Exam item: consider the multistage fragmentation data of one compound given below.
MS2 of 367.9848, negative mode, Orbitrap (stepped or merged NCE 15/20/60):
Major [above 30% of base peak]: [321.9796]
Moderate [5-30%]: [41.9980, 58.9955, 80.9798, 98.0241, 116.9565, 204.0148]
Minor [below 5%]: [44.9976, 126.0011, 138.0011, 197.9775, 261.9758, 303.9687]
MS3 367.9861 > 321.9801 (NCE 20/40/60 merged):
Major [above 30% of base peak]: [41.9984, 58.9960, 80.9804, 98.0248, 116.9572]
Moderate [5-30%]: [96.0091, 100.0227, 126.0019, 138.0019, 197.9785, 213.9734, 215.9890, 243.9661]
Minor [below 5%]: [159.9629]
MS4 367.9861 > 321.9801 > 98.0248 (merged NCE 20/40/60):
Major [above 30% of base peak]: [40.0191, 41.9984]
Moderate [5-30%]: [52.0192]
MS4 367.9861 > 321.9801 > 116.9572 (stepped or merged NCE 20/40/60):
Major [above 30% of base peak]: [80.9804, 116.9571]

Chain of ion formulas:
C12H15ClNO4S3- -(CH2O2)-> C11H13ClNO2S3- -(C7H9ClS3)-> C4H4NO2-
C12H15ClNO4S3- -(CH2O2)-> C11H13ClNO2S3- -(C7H11NO2S2)-> C4H2ClS-
ADDUCT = [M+HCOO]-
FORMULA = C11H14ClNO2S3
SMILES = O=C(NCC1(O)CSCCSC1)c1ccc(Cl)s1
